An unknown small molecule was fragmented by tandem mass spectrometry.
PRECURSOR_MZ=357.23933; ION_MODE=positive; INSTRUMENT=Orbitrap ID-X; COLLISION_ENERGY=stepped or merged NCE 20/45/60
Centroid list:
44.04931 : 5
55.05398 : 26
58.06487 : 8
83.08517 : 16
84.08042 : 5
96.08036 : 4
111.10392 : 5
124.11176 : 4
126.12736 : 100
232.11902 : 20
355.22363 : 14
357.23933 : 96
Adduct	[M+H]+
Formula	C19H28N6O
Smiles	CCOc1ccc(Nc2nc(N)nc(CN3CC(C)CC(C)C3)n2)cc1
Name	6-[(3,5-dimethylpiperidin-1-yl)methyl]-N-(4-ethoxyphenyl)-1,3,5-triazine-2,4-diamine
